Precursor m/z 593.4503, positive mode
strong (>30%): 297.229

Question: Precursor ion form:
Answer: [2M+H]+
Question: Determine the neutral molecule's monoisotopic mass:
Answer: 296.2212
Question: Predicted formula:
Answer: C15H28N4O2
Question: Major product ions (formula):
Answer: 297.229 C15H29N4O2+
Question: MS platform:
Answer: Bruker timsTOF Pro 2
Question: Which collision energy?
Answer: 20 eV
Question: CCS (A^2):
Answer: 250.8
